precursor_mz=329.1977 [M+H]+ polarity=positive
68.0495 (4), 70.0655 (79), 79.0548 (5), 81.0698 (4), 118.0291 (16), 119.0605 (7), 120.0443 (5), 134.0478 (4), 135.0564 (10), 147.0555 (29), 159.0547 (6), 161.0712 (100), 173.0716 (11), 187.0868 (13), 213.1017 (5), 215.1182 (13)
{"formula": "C18H24N4O2", "fragments": "161.0712 C9H9N2O+, 147.0555 C8H7N2O+, 70.0655 C4H8N+", "groups": "amide; secondary amine; pyridine; piperidine; pyrrolidine; furan", "smiles": "O=C(NCC1CCCN(c2nccc3occc23)C1)C1CCCN1", "instrument": "Bruker timsTOF Pro 2", "collision_energy": "60 eV", "ccs": "176.8"}
